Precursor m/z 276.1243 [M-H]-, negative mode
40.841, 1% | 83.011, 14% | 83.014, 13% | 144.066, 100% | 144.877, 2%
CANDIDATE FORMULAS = C15H19NO4 (+0.6 ppm), C8H19N7O2S (-1.9 ppm), C13H16FN5O (-8.3 ppm); 15 CHNOPSFCl formulas within 10 ppm
FORMULA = C15H19NO4
SMILES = Cc1ccc(CC(=O)N2CCOCC2CC(=O)O)cc1
INSTRUMENT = Bruker timsTOF Pro 2
COLLISION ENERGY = 40 eV
CCS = 177.3
